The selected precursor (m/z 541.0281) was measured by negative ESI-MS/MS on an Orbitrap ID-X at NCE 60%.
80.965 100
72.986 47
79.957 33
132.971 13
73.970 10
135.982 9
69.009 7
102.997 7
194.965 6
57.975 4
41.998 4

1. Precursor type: [M-H]-
2. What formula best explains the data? C18H18N6O8S3
3. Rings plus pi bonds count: 13
4. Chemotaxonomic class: Lactams / Beta lactams
5. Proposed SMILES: O=C(O)C1=C(CSc2nnnn2CS(=O)(=O)O)CSC2C(NC(=O)C(O)c3ccccc3)C(=O)N12
6. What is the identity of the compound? Cefonicid
